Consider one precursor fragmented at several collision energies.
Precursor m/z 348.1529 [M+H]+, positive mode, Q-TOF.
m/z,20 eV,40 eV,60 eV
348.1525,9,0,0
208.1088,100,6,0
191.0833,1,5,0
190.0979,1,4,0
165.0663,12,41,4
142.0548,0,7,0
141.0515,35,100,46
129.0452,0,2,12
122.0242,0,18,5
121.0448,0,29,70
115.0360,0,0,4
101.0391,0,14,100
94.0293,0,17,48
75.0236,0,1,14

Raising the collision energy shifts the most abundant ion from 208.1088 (C10H14N3O2+) to 101.0391 (C8H5+).
{"fragments": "208.1088 C10H14N3O2+; 165.0663 C8H9N2O2+; 141.0515 C8H7F2+; 129.0452 C8H5N2+; 122.0242 C6H4NO2+; 121.0448 C8H6F+; 101.0391 C8H5+", "formula": "C18H19F2N3O2", "name": "6-{4-[1-(2,4-difluorophenyl)ethyl]piperazine-1-carbonyl}-1,2-dihydropyridin-2-one", "smiles": "CC(c1ccc(F)cc1F)N1CCN(C(=O)c2cccc(=O)[nH]2)CC1"}
